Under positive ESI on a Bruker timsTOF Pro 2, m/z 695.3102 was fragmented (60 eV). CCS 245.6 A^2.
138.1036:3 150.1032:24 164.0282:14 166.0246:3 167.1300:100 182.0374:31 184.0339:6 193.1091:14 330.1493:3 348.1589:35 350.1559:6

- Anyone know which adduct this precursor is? [2M+H]+
- Molecular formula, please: C17H22ClN5O
- What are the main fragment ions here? 348.1589 C17H23ClN5O+, 193.1091 C9H13N4O+, 182.0374 C9H9ClNO+, 167.1300 C8H15N4+, 150.1032 C8H12N3+, 138.1036 C7H12N3+
- Elucidated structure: CCNc1ccc(Cl)cc1C(=O)NCCc1nnc2n1CCCC2
